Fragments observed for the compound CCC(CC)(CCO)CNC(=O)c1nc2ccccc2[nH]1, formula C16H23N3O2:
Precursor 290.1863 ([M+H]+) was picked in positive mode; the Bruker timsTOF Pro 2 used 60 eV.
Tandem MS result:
[90.0343, 64%]
[92.0499, 21%]
[117.0453, 75%]
[119.0610, 57%]
[144.0559, 5%]
[145.0401, 100%]
[163.0515, 2%]
